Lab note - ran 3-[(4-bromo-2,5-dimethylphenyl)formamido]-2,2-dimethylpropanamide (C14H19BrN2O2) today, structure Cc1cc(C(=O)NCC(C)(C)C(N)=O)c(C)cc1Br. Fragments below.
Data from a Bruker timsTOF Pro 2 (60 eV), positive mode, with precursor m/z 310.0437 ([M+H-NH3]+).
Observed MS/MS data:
77.038 21 C6H5+
78.046 32
102.046 6 C8H6+
103.055 58 C8H7+
104.062 100 C8H8+
182.980 22 C8H8Br+
210.975 8 C9H8BrO+
Ion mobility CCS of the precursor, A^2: 163.3
